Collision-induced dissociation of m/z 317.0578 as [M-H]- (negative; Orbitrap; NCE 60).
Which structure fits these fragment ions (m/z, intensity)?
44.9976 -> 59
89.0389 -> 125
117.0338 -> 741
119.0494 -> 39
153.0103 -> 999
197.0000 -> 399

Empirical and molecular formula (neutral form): C17H15ClO4. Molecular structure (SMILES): O=C(C=Cc1ccc(Cl)c(O)c1)OCCc1cccc(O)c1.
